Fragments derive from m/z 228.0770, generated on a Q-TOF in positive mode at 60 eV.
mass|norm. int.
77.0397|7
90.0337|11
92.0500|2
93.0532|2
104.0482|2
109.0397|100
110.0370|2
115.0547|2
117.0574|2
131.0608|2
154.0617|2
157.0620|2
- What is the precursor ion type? [M+H-CH3OH]+
- Neutral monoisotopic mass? 259.0957
- What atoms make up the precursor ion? C12H10N3O2+
- Give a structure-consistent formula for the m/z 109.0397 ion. C5H5N2O+
- Identify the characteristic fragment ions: 77.0397 = phenyl
- What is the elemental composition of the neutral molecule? C13H13N3O3
- Total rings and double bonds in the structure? 9
- Enter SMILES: COC(=O)c1cccc(NC(=O)c2cc(C)n[nH]2)c1
